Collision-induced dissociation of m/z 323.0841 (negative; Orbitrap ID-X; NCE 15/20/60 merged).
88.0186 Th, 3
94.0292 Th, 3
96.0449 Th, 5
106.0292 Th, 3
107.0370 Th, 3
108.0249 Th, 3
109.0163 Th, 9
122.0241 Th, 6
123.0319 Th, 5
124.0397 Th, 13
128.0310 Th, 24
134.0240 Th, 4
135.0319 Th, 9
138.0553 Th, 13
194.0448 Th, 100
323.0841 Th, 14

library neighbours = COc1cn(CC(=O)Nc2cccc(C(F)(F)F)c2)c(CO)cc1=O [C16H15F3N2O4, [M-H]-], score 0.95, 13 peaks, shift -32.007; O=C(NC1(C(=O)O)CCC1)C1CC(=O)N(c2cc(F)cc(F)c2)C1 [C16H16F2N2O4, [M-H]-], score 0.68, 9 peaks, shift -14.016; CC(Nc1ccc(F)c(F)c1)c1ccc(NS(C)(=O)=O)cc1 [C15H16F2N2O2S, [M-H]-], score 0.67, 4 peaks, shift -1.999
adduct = [M-H]-
neutral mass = 324.0922
candidate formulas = C10H15ClF2N6O2 (+0.2 ppm), C15H14F2N2O4 (-2.4 ppm), C17H18ClFO3 (-4.5 ppm), C21H12N2O2 (+4.6 ppm); 36 CHNOPSFCl formulas within 5 ppm
formula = C15H14F2N2O4
smiles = c1(NC(=O)Cn2cc(OC)c(=O)cc2CO)ccc(F)cc1F
